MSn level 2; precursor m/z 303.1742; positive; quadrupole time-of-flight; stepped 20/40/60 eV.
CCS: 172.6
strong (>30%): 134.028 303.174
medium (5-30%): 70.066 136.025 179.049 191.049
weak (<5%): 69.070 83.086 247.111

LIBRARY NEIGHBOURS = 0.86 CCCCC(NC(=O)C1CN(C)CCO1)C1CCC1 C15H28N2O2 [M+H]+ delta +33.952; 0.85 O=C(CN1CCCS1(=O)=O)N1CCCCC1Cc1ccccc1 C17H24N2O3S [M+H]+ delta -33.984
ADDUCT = [M+H]+
FORMULA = C14H26N2O3S
FRAGMENTS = 247.111 C10H19N2O3S+, 134.028 C4H8NO2S+, 70.066 C4H8N+
NEUTRAL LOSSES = C4H8 (butene) to 247.111
DIAGNOSTIC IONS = 70.066 = pyrrolinium (proline/pyrrolidine immonium)
SMILES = CC(C)(C)CC1CCCN1C(=O)CN1CCCS1(=O)=O
NAME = 2-{2-[2-(2,2-dimethylpropyl)pyrrolidin-1-yl]-2-oxoethyl}-1lambda6,2-thiazolidine-1,1-dione
